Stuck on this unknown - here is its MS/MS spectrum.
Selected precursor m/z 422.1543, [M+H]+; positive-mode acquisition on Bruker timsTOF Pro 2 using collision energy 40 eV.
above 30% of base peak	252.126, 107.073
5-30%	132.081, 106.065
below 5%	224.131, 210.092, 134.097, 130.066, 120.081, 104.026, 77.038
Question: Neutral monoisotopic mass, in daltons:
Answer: 421.1460
Question: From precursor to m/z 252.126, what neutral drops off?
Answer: C7H8NO2S
Question: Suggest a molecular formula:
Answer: C23H23N3O3S
Question: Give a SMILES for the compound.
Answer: CN(c1ccccc1)S(=O)(=O)c1ccc(C(=O)NCC2(c3ccncc3)CC2)cc1
Question: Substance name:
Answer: 4-[methyl(phenyl)sulfamoyl]-N-{[1-(pyridin-4-yl)cyclopropyl]methyl}benzamide
